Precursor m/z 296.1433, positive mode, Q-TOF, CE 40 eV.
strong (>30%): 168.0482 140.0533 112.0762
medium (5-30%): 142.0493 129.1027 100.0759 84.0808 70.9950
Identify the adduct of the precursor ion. [M+H]+. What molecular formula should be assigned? C14H21N3O2S. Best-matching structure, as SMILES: CC(C)c1nc(CC(=O)N2CCCC(C(N)=O)C2)cs1.
